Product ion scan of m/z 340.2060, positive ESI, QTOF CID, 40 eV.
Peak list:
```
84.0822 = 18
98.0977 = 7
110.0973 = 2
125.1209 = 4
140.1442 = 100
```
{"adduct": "[M+H]+", "fragments": "140.1442 C9H18N+; 125.1209 C8H15N+; 98.0977 C6H12N+; 84.0822 C5H10N+", "formula": "C17H29N3O2S", "rdbe": "5", "groups": "secondary amine; tertiary amine; sulfonamide; benzene ring; piperidine", "smiles": "C1(NCc2ccccc2S(=O)(=O)NC)CCN(CC(C)C)CC1", "name": "N-methyl-2-({[1-(2-methylpropyl)piperidin-4-yl]amino}methyl)benzene-1-sulfonamide"}
